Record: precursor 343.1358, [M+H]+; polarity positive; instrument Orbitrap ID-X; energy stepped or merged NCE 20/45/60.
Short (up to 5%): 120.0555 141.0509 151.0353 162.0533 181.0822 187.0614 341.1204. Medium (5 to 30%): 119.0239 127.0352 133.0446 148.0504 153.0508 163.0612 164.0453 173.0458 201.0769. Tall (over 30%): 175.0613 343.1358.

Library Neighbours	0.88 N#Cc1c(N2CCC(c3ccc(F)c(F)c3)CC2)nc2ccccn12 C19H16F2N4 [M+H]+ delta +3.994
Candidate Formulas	C18H24F2S2 (-0.7 ppm), C18H16F2N4O (-2.0 ppm), C11H13F3N10 (+2.5 ppm), C13H28ClN2O2PS (-3.6 ppm); 33 CHNOPSFCl formulas within 5 ppm
Formula	C18H16F2N4O
Fragments	201.0769 C10H9N4O+, 175.0613 C8H7N4O+, 173.0458 C8H5N4O+, 163.0612 C7H7N4O+, 153.0508 C9H7F2+, 148.0504 C7H6N3O+, 133.0446 C9H6F+, 127.0352 C7H5F2+
Rdbe	12
Groups	benzene ring; pyridine; piperidine; pyrimidine; aryl fluoride
Smiles	O=c1[nH]cnc2c(N3CCC(c4ccc(F)c(F)c4)CC3)nccc12
